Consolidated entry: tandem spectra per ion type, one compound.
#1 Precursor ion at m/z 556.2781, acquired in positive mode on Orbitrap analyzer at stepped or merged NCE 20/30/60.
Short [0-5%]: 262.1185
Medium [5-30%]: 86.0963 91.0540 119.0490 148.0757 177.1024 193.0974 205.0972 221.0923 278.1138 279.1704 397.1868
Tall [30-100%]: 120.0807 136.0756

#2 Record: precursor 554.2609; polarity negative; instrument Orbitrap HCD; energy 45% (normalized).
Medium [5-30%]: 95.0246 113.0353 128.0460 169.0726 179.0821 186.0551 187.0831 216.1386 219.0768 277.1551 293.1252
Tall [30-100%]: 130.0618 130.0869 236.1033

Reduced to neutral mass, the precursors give 555.2708 from 556.2781 as [M+H]+, 555.2682 from 554.2609 as [M-H]-.
{"formula": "C28H37N5O7", "fragments": "from the [M-H]- precursor, 236.1033 C11H14N3O3-; 169.0726 C6H9N4O2-; 130.0869 C6H12NO2-; 130.0618 C4H8N3O2-; 95.0246 C4H3N2O-", "class": "Organic acids and derivatives > Carboxylic acids and derivatives > Amino acids, peptides, and analogues", "smiles": "CC(C)CC(NC(=O)C(Cc1ccccc1)NC(=O)CNC(=O)CNC(=O)C(N)Cc1ccc(O)cc1)C(=O)O", "name": "Leu-enkephalin", "reported_from": "Mytilus edulis"}
